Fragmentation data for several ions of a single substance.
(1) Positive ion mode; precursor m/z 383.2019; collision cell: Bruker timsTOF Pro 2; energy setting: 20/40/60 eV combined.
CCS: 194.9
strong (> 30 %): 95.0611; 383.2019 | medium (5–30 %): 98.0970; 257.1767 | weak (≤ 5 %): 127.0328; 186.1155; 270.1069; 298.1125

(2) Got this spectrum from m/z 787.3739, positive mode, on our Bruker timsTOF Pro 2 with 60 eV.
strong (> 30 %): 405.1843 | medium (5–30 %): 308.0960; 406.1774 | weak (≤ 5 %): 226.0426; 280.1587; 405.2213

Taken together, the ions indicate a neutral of 382.1946 from 383.2019 as [M+H]+; 382.1923 from 787.3739 as [2M+Na]+.
formula	C20H26N6S
fragments	from the [M+H]+ precursor, 257.1767 C15H21N4+; 98.0970 C6H12N+; 95.0611 C5H7N2+
smiles	Cn1ccnc1CSc1nnc(CN2CCCCC2)n1Cc1ccccc1
